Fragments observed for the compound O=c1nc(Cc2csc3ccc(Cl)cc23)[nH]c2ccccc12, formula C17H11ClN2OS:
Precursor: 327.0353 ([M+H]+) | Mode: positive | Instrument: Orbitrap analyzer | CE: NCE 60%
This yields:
#m/z (Th),I(rel)
120.0441,0.03
129.0444,0.23
130.0284,0.13
132.0441,0.23
180.9872,1.00
275.0406,0.03
294.0562,0.02
